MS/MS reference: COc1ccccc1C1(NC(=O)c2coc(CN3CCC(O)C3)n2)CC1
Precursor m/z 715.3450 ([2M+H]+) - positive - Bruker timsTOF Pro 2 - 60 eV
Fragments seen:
over 30%: 91.055 100.076 147.081
5 to 30%: 119.086 358.176
up to 5%: 82.066 212.101
Collision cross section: 249.7
